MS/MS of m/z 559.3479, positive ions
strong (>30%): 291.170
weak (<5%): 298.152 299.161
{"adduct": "[2M+Na]+", "neutral_mass": "268.1787", "formula": "C14H24N2O3", "instrument": "Bruker timsTOF Pro 2", "collision_energy": "20 eV", "ccs": "234.4"}
